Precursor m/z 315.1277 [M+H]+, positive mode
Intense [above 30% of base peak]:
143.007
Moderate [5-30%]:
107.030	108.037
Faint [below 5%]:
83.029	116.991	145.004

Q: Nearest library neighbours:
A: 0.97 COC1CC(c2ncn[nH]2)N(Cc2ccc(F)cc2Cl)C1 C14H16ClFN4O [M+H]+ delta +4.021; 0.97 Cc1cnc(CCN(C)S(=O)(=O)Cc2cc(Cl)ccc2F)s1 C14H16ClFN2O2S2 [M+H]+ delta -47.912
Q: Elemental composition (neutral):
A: C15H20ClFN2O2
Q: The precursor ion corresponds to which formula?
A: C15H21ClFN2O2+
Q: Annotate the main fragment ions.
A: 143.007 C7H5ClF+; 108.037 C7H5F+; 107.030 C7H4F+
Q: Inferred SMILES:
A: CNC(=O)C1(COC)CCCN1Cc1cccc(Cl)c1F
Q: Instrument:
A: Bruker timsTOF Pro 2
Q: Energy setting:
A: 60 eV
Q: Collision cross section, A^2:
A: 169.5
